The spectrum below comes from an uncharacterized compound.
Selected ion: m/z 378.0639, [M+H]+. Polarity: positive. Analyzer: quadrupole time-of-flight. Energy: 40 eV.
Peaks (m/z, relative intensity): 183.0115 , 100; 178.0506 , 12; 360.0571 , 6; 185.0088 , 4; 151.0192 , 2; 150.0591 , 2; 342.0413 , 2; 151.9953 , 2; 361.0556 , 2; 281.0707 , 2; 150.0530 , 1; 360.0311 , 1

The [M+H]+ assignment implies a neutral mass of 378.0639 - 1.0073 = 377.0566 Da.
10 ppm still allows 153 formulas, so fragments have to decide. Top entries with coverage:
C15H17F2NO4S2 -0.2 ppm, 99%
C11H13F5N3O4P +0.6 ppm, 99%
C17H15NO7S -0.8 ppm, 99%
C13H11F4N5O2S -0.9 ppm, 99%
C10H15N7O5S2 -2.6 ppm, 99%
In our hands C17H15NO7S and C10H15N7O5S2 covered the product ions equally; we went with C17H15NO7S (-0.8 ppm, RDBE 11).
Interpreting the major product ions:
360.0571 C17H14NO6S+, loss of water (H2O)
183.0115 C8H7O3S+, loss of C9H9NO4
178.0506 C9H8NO3+, loss of C8H8O4S
Which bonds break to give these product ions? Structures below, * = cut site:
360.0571 *C(=O)c1cc2c(cc1NC(=O)c1ccccc1S(C)(=O)=O)OCCO2
183.0115 *C(=O)c1ccccc1S(C)(=O)=O
Spectrum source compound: CS(=O)(=O)c1ccccc1C(=O)Nc1cc2c(cc1C(=O)O)OCCO2, C17H15NO7S.
